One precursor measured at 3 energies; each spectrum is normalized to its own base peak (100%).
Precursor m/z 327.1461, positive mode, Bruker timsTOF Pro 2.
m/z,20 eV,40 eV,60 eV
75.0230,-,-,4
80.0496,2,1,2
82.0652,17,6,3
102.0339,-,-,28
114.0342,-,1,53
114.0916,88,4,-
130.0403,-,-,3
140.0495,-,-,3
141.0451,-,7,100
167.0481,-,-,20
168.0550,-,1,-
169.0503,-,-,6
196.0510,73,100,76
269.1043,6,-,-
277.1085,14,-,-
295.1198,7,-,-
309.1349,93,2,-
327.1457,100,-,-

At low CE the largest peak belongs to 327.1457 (C17H19N4O3+); by high CE, 141.0451 (C9H5N2+) is largest.
1. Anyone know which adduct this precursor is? [M+H]+
2. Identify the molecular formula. C17H18N4O3
3. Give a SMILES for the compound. COC1CC(CO)N(C(=O)c2ccn(-c3cccc(C#N)c3)n2)C1
4. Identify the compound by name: 3-{3-[(2S,4S)-2-(hydroxymethyl)-4-methoxypyrrolidine-1-carbonyl]-1H-pyrazol-1-yl}benzonitrile
